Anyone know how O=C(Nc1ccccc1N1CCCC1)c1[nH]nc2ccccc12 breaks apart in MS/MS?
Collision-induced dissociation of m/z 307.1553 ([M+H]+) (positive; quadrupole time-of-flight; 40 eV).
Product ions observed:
mz=145.0402, I=100, label=C8H5N2O+; mz=131.0608, I=37, label=C8H7N2+; mz=161.1080, I=18, label=C10H13N2+; mz=163.1233, I=15, label=C10H15N2+; mz=119.0608, I=8, label=C7H7N2+; mz=289.1452, I=7, label=C18H17N4+; mz=261.1135, I=7, label=C16H13N4+; mz=147.0559, I=6, label=C8H7N2O+; mz=117.0449, I=5, label=C7H5N2+; mz=90.0339, I=4, label=C6H4N+; mz=159.0922, I=4, label=C10H11N2+; mz=247.0985, I=3, label=C15H11N4+; mz=121.0766, I=2, label=C7H9N2+; mz=171.0922, I=2, label=C11H11N2+; mz=89.0385, I=2, label=C7H5+
Collision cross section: 171.9
